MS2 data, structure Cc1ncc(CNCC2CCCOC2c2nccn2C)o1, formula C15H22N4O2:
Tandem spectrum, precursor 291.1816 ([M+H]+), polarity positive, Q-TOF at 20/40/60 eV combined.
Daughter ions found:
s (30-100%): 96.047 [C5H6NO+] / 167.119 [C9H15N2O+] / 291.182 [C15H23N4O2+]. m (5-30%): 107.061 [C6H7N2+] / 121.077 [C7H9N2+] / 122.084 [C7H10N2+] / 149.108 [C9H13N2+] / 179.119 [C10H15N2O+] / 196.145 [C10H18N3O+] / 262.156 [C14H20N3O2+]. w (0-5%): 83.062 [C4H7N2+] / 95.061 [C5H7N2+].
